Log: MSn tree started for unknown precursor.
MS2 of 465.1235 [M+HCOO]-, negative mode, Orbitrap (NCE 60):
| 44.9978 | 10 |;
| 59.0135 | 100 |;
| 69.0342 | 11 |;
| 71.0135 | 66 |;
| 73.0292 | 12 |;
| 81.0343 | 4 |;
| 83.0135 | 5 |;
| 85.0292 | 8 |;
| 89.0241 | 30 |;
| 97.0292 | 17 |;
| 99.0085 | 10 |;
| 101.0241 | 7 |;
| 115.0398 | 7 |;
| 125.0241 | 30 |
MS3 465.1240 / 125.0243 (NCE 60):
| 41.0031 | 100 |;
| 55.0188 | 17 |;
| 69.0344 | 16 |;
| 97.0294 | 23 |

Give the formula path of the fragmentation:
C18H25O14-, minus C12H20O11 gives C6H5O3-
- Provide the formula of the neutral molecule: C17H24O12
- Compound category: Organooxygen compounds / Carbohydrates and carbohydrate conjugates
- Deduced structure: C1(O)(CO)COC(OCC2OC(Oc3c(C)occc3=O)C(O)C(O)C2O)C1O
